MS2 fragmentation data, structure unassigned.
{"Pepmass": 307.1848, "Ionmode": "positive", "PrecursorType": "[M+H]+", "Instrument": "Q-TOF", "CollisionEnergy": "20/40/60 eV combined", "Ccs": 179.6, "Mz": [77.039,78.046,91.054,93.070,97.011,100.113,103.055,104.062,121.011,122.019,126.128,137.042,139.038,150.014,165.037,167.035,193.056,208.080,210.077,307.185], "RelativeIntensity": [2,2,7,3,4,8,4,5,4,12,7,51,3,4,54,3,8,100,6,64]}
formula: C17H26N2OS
name: 2-methyl-N-[2-(4-methylpiperidin-1-yl)ethyl]-5-(methylsulfanyl)benzamide
smiles: CSc1ccc(C)c(C(=O)NCCN2CCC(C)CC2)c1
